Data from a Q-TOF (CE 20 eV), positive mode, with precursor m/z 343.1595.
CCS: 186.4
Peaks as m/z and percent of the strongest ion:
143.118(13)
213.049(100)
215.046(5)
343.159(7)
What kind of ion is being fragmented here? [M+H]+. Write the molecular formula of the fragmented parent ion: C18H23N4OS+. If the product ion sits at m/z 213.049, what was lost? C6H14N2O. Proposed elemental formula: C18H22N4OS. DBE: 10. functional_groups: amide, tertiary amine, benzene ring, imidazole, thiazole. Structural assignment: C(c1c(-c2ccccc2)nc2sccn12)N(C)CC(=O)NC(C)C.
